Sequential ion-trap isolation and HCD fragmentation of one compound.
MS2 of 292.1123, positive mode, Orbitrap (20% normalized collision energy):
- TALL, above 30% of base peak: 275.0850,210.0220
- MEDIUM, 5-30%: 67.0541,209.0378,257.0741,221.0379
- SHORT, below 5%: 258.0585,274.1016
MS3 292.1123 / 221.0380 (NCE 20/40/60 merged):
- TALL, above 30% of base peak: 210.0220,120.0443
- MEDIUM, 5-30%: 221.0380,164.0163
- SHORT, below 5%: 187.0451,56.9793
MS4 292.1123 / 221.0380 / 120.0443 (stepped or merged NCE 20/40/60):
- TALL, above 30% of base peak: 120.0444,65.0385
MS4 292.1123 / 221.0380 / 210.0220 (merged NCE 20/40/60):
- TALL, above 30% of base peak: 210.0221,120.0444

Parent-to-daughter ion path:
C14H18N3O2S+, minus C4H9N gives C10H9N2O2S+
{"adduct": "[M+H]+", "formula": "C14H17N3O2S", "smiles": "Cc1ccc(-c2nc(C(=O)NCC(N)C3CC3)cs2)o1"}
